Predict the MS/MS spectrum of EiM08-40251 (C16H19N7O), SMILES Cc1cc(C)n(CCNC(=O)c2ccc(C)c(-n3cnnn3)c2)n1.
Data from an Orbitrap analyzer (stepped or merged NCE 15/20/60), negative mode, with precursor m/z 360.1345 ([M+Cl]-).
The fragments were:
# Product m/z;INTENSITY;assignment
95.0608;32;
131.0606;6;
200.0816;7;
296.1519;36;
324.1583;28;C16H18N7O-
360.1345;100;
